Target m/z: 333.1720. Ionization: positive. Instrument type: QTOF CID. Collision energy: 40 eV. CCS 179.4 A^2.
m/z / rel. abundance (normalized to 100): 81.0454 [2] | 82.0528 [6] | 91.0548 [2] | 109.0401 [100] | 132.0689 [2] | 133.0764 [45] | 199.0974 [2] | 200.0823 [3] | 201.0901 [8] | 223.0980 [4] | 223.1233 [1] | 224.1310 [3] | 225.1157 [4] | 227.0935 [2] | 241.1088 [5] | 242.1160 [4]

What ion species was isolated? [M+H]+. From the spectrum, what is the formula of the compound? C20H20N4O. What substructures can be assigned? amide, aniline nitrogen, benzene ring, imidazole. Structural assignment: c1c(C(=O)N2CCN(Cc3ccccc3)c3ccccc32)ncn1C. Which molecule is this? 1-benzyl-4-(1-methyl-1H-imidazole-4-carbonyl)-1,2,3,4-tetrahydroquinoxaline.
